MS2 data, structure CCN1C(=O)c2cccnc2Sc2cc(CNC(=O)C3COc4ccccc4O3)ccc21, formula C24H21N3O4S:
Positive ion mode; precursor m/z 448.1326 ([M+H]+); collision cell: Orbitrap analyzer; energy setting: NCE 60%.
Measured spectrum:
# major (over 30%)
135.0438 [C8H7O2+],198.0368 [C12H8NS+],229.0427 [C12H9N2OS+],241.0426 [C13H9N2OS+]
# moderate (5 to 30%)
107.0488 [C7H7O+],196.0628,197.0705 [C12H9N2O+],213.0478 [C12H9N2S+],226.0320 [C13H8NOS+],237.1019 [C15H13N2O+],257.0739 [C14H13N2OS+],269.0740 [C15H13N2OS+]
